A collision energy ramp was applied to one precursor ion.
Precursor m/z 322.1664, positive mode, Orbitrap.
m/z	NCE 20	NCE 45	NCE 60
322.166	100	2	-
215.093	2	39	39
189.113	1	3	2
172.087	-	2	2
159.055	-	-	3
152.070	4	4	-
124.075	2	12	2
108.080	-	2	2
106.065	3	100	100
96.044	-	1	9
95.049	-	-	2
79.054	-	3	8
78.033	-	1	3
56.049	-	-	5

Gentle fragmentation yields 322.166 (C18H20N5O+) as the main ion, while stronger fragmentation makes 106.065 (C7H8N+) the main ion.
ADDUCT: [M+H]+
FRAGMENTS: 215.093 C11H11N4O+, 106.065 C7H8N+
FORMULA: C18H19N5O
SMILES: CCc1cccnc1C(=O)Nc1cccc(-c2nnc(C)n2C)c1
